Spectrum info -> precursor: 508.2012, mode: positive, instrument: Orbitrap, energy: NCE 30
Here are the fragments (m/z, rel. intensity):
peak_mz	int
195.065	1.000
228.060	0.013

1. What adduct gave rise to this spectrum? [M+H]+
2. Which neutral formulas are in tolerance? C26H29N5O4S (-0.2 ppm), C19H34F4N3O4PS (-0.9 ppm), C24H34ClF3NO3P (+4.4 ppm); 154 CHNOPSFCl formulas within 5 ppm
3. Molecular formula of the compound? C26H29N5O4S
4. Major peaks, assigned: 195.065 C10H11O4+
5. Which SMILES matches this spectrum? COc1cc(C(=O)Nc2ccccc2-c2cn3c(CN4CCNCC4)csc3n2)cc(OC)c1OC
